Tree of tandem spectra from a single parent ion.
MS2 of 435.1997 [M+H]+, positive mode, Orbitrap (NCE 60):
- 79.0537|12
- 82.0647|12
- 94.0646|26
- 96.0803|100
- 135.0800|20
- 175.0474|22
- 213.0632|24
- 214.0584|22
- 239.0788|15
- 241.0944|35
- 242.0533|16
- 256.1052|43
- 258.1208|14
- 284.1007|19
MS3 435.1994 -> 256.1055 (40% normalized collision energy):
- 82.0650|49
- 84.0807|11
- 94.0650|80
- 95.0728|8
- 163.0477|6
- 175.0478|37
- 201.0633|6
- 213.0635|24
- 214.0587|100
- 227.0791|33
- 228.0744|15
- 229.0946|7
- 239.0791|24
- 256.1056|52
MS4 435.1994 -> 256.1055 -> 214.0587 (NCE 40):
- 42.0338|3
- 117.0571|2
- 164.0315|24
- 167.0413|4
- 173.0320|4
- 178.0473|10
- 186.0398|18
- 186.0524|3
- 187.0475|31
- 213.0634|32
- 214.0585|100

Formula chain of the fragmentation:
C22H26F3N4O2+ -(C10H13NO2)-> C12H13F3N3+ -(C3H6)-> C9H7F3N3+
{"formula": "C22H25F3N4O2", "name": "N-[2-(4-methoxyphenyl)ethyl]-5-[5-(trifluoromethyl)pyridin-2-yl]-octahydropyrrolo[3,4-b]pyrrole-1-carboxamide", "smiles": "COc1ccc(CCNC(=O)N2CCC3CN(c4ccc(C(F)(F)F)cn4)CC32)cc1"}
